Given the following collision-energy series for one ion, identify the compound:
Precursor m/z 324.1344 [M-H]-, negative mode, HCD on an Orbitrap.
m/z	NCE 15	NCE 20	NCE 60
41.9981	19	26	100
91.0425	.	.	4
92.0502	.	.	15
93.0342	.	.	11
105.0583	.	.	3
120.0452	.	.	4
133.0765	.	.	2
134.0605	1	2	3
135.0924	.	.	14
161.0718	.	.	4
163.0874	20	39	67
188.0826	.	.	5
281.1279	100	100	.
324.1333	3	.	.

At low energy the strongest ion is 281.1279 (C17H17N2O2-), but at high energy 41.9981 (CNO-) outgrows it.
- Major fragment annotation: 281.1279 C17H17N2O2-, 163.0874 C9H11N2O-, 135.0924 C8H11N2-, 93.0342 C6H5O-, 92.0502 C6H6N-, 41.9981 CNO-
- What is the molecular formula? C18H19N3O3
- Molecular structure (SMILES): CN(C)C(=O)c1cccc(NC(=O)NC2COc3ccccc32)c1
